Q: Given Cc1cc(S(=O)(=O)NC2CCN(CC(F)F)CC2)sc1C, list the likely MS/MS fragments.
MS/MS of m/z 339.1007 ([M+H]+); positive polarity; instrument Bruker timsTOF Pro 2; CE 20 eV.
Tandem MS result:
- High [30-100%]: 148.0941 [C7H12F2N+], 227.0671 [C10H15N2S2+], 339.1013 [C13H21F2N2O2S2+]
